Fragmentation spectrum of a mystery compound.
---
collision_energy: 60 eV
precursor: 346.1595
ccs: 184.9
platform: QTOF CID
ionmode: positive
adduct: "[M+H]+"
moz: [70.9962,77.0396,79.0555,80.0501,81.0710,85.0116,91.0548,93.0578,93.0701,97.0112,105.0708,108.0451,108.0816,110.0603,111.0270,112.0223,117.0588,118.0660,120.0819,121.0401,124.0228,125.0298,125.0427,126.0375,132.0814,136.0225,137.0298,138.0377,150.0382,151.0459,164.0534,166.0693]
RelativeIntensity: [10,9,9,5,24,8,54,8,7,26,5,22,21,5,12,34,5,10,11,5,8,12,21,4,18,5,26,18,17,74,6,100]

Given [M+H]+, one obtains M = 346.1595 - 1.0073 = 345.1522 Da.
Accurate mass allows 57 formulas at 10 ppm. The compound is C18H23N3O2S (+3.3 ppm, 9 rings plus double bonds).
Fragment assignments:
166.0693 C9H12NS+, loss of C9H12N2O2
151.0459 C8H9NS+, loss of C10H15N2O2
150.0382 C8H8NS+, loss of C10H16N2O2
138.0377 C7H8NS+, loss of C11H16N2O2
137.0298 C7H7NS+, loss of C11H17N2O2
125.0298 C6H7NS+, loss of C12H17N2O2
124.0228 C6H6NS+, loss of C12H18N2O2
112.0223 C5H6NS+, loss of C13H18N2O2
108.0451 C6H6NO+, loss of C12H18N2OS
The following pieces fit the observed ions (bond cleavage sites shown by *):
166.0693 *Cc1nc2c(s1)CC(C)CC2
151.0459 *c1nc2c(s1)CC(C)CC2
150.0382 *c1nc2c(s1)CC(C)CC2
138.0377 *c1nc2c(s1)CC(*)CC2
This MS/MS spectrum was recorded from CCN(Cc1nc2c(s1)CC(C)CC2)C(=O)c1cccc(=O)n1C, which has the formula C18H23N3O2S.
